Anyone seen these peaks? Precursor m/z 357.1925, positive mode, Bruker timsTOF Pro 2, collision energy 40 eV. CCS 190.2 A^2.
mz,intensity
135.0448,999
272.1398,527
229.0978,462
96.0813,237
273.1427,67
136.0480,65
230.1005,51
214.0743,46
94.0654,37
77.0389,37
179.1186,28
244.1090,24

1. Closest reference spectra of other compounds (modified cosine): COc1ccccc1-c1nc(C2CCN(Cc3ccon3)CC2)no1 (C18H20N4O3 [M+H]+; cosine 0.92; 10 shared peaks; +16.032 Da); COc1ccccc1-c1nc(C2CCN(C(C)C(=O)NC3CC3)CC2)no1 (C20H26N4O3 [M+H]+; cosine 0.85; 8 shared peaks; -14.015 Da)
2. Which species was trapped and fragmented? [M+H]+
3. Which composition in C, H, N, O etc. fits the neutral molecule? C19H24N4O3
4. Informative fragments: 77.0389 = phenyl
5. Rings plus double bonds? 10
6. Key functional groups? amide, methoxy, tertiary amine, benzene ring, piperidine
7. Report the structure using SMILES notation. C=CCNC(=O)CN1CCC(c2noc(-c3ccccc3OC)n2)CC1
8. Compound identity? 2-{4-[5-(2-methoxyphenyl)-1,2,4-oxadiazol-3-yl]piperidin-1-yl}-N-(prop-2-en-1-yl)acetamide
